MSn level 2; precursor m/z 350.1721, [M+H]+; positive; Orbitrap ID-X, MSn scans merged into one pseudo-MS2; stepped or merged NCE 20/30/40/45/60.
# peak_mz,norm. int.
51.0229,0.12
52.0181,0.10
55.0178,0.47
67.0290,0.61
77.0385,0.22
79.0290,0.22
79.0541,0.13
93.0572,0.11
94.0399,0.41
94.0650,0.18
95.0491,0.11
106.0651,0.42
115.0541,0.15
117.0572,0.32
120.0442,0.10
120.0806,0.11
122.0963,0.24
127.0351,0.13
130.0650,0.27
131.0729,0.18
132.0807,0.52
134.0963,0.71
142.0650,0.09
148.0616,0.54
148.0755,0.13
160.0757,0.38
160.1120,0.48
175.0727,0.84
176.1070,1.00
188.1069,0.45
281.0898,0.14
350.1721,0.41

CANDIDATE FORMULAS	C18H19N7O (-0.8 ppm), C15H28NO6P (-1.7 ppm), C12H24ClF4N5 (-2.3 ppm); 25 CHNOPSFCl formulas within 5 ppm
FORMULA	C18H19N7O
PRECURSOR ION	C18H20N7O+
SMILES	CCN(C(=O)C1CN(c2cc(-n3cncn3)ncn2)C1)c1ccccc1
